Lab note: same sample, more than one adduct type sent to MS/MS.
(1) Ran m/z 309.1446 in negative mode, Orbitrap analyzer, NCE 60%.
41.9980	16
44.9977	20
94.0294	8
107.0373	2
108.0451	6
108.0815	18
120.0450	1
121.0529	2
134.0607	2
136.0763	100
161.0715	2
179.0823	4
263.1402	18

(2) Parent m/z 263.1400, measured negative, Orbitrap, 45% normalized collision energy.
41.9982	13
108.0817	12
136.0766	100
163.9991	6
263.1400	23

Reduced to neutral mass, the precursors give 264.1464 from 309.1446 as [M+HCOO]-, 264.1473 from 263.1400 as [M-H]-.
1. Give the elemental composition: C14H20N2O3
2. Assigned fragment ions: from the [M+HCOO]- precursor, 263.1402 C14H19N2O3-, 136.0763 C8H10NO-, 108.0815 C7H10N-, 94.0294 C5H4NO-, 41.9980 CNO-
3. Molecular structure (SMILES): CC(C)c1cc(C(=O)NC2(C)CCOC2)cc(=O)[nH]1
